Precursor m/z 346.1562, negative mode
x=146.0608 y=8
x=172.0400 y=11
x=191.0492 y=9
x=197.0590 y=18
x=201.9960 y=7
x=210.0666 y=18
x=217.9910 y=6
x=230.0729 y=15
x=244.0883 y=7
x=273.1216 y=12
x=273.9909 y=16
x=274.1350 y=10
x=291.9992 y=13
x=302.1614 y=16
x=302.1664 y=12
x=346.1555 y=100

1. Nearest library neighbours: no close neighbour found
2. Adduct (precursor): [M-H]-
3. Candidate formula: C18H22FN3O3
4. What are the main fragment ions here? 302.1664 C17H21FN3O-, 210.0666 C12H8N3O-, 197.0590 C11H7N3O-
5. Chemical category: Quinoline carboxylic acids
6. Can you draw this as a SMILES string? CCn1cc(C(=O)O)c(=O)c2c(N)c(F)c(NC3CCCCC3)cc21
7. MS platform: Orbitrap ID-X
8. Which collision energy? NCE 20/45/60 merged
